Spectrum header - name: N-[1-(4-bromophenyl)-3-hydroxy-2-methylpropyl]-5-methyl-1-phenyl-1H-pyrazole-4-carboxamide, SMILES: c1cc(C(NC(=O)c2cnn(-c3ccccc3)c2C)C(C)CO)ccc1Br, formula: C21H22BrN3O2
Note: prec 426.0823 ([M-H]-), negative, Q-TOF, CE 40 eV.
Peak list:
x 78.919, rel 155, annotation Br-
x 92.052, rel 96
x 157.077, rel 1000, annotation C10H9N2-
x 201.065, rel 21
x 426.086, rel 21, annotation C21H21BrN3O2-
CCS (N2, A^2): 211.4
